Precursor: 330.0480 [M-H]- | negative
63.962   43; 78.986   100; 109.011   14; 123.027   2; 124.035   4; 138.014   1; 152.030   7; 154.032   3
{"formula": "C13H17NO5S2", "precursor_ion": "C13H16NO5S2-", "rdbe": "6", "smiles": "Cc1sc(C(=O)N2CCCC2C(=O)O)cc1CS(C)(=O)=O", "name": "1-[4-(methanesulfonylmethyl)-5-methylthiophene-2-carbonyl]pyrrolidine-2-carboxylic acid", "instrument": "Bruker timsTOF Pro 2", "collision_energy": "60 eV", "ccs": "172.0"}
